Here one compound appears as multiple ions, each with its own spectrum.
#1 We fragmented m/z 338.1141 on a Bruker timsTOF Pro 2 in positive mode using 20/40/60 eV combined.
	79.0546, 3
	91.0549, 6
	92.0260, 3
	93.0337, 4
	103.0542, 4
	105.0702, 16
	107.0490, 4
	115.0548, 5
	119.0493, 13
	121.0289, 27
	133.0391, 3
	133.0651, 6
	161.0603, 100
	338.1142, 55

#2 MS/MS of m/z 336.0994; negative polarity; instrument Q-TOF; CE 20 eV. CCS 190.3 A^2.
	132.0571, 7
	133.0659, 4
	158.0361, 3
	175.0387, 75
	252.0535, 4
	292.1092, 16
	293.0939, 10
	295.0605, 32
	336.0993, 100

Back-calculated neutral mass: 337.1068 from 338.1141 as [M+H]+; 337.1067 from 336.0994 as [M-H]-.
Q: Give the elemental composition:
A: C18H15N3O4
Q: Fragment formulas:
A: from the [M-H]- precursor, 295.0605 C15H9N3O4-, 292.1092 C17H14N3O2-, 133.0659 C9H9O-, 132.0571 C7H6N3-
Q: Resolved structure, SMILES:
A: C=CCOc1ccc(C(=O)Nc2ccc(-c3noc(=O)[nH]3)cc2)cc1
Q: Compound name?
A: N-[4-(5-oxo-4,5-dihydro-1,2,4-oxadiazol-3-yl)phenyl]-4-(prop-2-en-1-yloxy)benzamide
